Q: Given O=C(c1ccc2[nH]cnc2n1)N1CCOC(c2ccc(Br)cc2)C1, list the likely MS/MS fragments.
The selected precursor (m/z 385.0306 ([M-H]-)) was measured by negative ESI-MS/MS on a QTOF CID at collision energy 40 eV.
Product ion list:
#1 78.9188; 2
#2 117.0327; 11
#3 118.0412; 100
#4 132.0563; 4
#5 162.0305; 12
#6 172.0393; 3
#7 183.0668; 3
#8 187.0628; 12
#9 196.9599; 4
#10 201.0787; 9
#11 205.0732; 4
#12 385.0298; 24
Collision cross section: 181.0
